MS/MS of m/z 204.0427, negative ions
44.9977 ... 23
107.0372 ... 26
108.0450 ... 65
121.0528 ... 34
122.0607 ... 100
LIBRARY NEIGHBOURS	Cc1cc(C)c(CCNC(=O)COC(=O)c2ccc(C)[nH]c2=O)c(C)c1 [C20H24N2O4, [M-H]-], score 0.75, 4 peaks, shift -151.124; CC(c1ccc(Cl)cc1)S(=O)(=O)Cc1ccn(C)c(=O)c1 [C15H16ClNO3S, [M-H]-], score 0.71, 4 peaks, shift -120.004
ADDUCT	[M+Cl]-
NEUTRAL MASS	169.0739
CANDIDATE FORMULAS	C6H13F2NS (-2.2 ppm), C8H11NO3 (-3.5 ppm)
FORMULA	C8H11NO3
FRAGMENTS	122.0607 C7H8NO-, 121.0528 C7H7NO-, 108.0450 C6H6NO-, 107.0372 C6H5NO-
CLASS	Pyridines and derivatives / Pyridoxines
NP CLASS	Alkaloids / Nicotinic acid alkaloids / Pyridine alkaloids
SMILES	Cc1ncc(CO)c(CO)c1O
NAME	pyridoxine
REPORTED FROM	Homo sapiens, Escherichia coli
INSTRUMENT	Orbitrap ID-X
COLLISION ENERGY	60% (normalized)
